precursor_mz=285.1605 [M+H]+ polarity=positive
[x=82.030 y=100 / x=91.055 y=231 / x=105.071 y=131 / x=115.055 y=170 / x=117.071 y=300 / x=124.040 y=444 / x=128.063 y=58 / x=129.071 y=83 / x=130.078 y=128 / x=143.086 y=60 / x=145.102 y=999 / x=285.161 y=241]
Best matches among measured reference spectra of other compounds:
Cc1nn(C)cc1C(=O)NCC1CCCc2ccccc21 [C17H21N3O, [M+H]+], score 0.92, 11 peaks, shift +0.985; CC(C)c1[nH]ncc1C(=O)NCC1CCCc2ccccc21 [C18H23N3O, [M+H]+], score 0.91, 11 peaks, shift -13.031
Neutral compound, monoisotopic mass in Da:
284.1525
Formulas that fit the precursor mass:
C10H20N8S (+0.2 ppm), C17H20N2O2 (+2.6 ppm), C9H24N4O4S (+4.9 ppm), C14H24N2O2S (-9.2 ppm); 22 CHNOPSFCl formulas within 10 ppm
Top-ranked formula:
C17H20N2O2
Elemental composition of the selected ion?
C17H21N2O2+
Determine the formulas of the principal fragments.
145.102 C11H13+; 124.040 C6H6NO2+; 117.071 C9H9+; 115.055 C9H7+; 91.055 C7H7+
Groups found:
amide, benzene ring
Structure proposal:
c1cccc2c1CCCC2CNC(=O)c1c(C)noc1C
Which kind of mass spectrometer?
Bruker timsTOF Pro 2
Collision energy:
20/40/60 eV combined
Collision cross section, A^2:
164.1
